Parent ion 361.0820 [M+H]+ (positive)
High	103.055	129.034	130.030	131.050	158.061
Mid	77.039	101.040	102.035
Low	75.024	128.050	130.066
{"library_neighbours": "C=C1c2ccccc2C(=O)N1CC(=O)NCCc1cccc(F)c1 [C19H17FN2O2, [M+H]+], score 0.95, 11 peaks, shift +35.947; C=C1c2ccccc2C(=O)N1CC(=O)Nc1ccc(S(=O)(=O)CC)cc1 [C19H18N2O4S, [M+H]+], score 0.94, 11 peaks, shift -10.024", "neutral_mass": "360.0744", "formula": "C18H14F2N2O2S", "precursor_ion": "C18H15F2N2O2S+", "diagnostic_ions": "77.039 = phenyl", "rdbe": "12", "smiles": "C=C1c2ccccc2C(=O)N1CC(=O)Nc1ccc(SC(F)F)cc1", "instrument": "Bruker timsTOF Pro 2", "collision_energy": "60 eV", "ccs": "178.5"}
